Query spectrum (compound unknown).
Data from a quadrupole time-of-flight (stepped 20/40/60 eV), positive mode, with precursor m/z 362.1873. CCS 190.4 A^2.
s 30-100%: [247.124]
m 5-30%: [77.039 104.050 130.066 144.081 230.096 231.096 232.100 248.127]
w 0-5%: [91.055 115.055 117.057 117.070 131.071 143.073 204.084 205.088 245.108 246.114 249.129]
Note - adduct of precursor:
[M+H]+
State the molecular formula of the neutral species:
C22H23N3O2
Structure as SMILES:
Cc1ccccc1-c1nn(-c2ccccc2)cc1CN1CCC(C(=O)O)C1
